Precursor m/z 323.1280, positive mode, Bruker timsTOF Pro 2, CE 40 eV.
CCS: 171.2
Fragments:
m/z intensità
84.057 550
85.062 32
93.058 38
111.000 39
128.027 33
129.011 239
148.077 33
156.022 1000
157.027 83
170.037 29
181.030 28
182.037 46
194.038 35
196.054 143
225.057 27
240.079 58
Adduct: [M+H]+
Fragments: 156.022 C7H7ClNO+; 129.011 C6H6ClO+; 84.057 C3H6N3+
Formula: C15H19ClN4O2
Smiles: Cn1cnnc1CNc1cc(Cl)ccc1OCC1CCCO1
